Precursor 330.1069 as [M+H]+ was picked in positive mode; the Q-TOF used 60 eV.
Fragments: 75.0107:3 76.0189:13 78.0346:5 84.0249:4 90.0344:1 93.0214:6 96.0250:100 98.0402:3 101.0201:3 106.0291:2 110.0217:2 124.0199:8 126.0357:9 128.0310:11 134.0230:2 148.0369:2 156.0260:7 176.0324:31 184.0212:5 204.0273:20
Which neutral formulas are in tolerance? C14H14F3N3O3 (+2.7 ppm), C10H21FN3O4PS (+6.6 ppm), C9H12F5N7O (-8.3 ppm), C19H14F3NO (-9.5 ppm); 61 CHNOPSFCl formulas within 10 ppm. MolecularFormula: C14H14F3N3O3. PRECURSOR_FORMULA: C14H15F3N3O3+. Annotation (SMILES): Cc1cc(CN(C)C(=O)c2cccnc2OCC(F)(F)F)no1.
